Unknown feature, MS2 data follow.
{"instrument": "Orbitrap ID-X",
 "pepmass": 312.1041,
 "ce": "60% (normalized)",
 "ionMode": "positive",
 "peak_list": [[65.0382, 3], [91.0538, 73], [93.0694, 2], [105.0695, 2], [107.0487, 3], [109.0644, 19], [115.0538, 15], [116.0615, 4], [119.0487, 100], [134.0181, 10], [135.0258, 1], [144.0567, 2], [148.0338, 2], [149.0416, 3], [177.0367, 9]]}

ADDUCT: [M+H]+
FORMULA: C18H17NO2S
SMILES: Cc1ccccc1C(=O)NCCc1ccc(-c2ccoc2)s1
